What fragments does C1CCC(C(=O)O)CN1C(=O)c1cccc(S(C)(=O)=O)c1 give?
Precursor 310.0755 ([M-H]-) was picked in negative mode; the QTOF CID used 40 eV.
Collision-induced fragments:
155.0173;100.0 "C7H7O2S-", 78.9860;79.3 "CH3O2S-", 92.0268;19.2 "C6H4O-", 266.0853;14.5 "C13H16NO3S-", 139.9937;9.3 "C6H4O2S-", 63.9625;3.6 "O2S-", 196.0075;2.3 "C8H6NO3S-"
